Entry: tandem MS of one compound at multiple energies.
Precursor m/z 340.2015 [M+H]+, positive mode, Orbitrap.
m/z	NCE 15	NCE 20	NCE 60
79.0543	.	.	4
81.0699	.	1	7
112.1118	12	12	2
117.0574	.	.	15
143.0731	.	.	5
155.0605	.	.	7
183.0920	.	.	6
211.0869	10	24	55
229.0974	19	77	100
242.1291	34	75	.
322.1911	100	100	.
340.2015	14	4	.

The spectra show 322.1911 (C20H24N3O+) as the strongest signal at low energy, with 229.0974 (C13H13N2O2+) taking its place at high energy.
{"fragments": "322.1911 C20H24N3O+, 242.1291 C14H16N3O+, 229.0974 C13H13N2O2+, 211.0869 C13H11N2O+, 112.1118 C7H14N+", "formula": "C20H25N3O2", "smiles": "CN(CC1(O)CCCC1)C(=O)c1nn(-c2ccccc2)c2c1CCC2"}
